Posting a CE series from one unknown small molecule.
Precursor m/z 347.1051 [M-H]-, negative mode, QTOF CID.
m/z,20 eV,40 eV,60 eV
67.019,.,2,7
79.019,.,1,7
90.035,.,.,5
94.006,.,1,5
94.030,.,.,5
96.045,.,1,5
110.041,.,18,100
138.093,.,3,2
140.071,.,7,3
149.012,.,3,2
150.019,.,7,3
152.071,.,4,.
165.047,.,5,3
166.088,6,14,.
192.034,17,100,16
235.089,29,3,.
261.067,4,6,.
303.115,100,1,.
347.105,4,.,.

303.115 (C16H16FN2O3-) rules the low-energy spectrum, and 110.041 (C6H5FN-) rules the high-energy one.
What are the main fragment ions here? 303.115 C16H16FN2O3-; 235.089 C12H12FN2O2-; 192.034 C9H5FN2O2-; 166.088 C9H12NO2-; 110.041 C6H5FN-
Assigned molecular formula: C17H17FN2O5
Output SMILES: CC(C)N(CC(=O)Nc1ccc(F)cc1)C(=O)c1ccc(C(=O)O)o1
